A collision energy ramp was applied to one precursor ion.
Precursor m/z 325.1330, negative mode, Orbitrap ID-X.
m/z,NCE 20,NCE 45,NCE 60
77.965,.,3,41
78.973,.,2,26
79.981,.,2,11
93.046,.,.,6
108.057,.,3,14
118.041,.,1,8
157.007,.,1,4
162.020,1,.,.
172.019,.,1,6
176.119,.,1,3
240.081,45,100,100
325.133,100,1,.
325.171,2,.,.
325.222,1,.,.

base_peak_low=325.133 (C14H21N4O3S-); base_peak_high=240.081 (C10H14N3O2S-)
- Ion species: [M-H]-
- Note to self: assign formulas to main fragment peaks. 240.081 C10H14N3O2S-; 79.981 H2NO2S-; 78.973 HNO2S-; 77.965 NO2S-
- What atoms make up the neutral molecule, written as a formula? C14H22N4O3S
- What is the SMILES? CC(C)NC(=O)NS(=O)(=O)c1cnccc1N1CCCCC1
- Library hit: 3-({[(isopropylamino)carbonyl]amino}sulfonyl)-4-(1-piperidinyl)pyridine
